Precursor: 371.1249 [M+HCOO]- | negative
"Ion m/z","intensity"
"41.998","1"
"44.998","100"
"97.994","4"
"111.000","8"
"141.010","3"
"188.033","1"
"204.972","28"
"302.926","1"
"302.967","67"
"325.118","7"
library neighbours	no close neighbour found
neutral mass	326.1267
formula	C18H18N2O4
rdbe	11
smiles	COc1ccc(CNC(=O)NCc2ccc(-c3ccco3)o2)cc1
instrument	Orbitrap ID-X
collision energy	NCE 15/20/60 merged
